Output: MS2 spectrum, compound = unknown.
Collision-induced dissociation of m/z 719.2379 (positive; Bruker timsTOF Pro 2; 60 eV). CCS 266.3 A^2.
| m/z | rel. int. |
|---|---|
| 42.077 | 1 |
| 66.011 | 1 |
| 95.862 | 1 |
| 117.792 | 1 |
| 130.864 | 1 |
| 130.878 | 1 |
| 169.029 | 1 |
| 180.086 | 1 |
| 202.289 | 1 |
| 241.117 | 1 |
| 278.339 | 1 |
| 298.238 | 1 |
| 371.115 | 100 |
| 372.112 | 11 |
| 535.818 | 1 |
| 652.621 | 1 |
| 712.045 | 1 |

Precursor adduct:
[2M+Na]+
If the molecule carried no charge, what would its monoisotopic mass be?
348.1241
Parent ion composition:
C36H42Cl2N4NaO6+
Best-fit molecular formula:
C18H21ClN2O3
Can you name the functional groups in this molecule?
amide, methoxy, benzene ring, pyridine, morpholine, aryl chloride
SMILES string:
COCC1CN(C(=O)c2cc(Cl)cc3cccnc23)CC(C)(C)O1
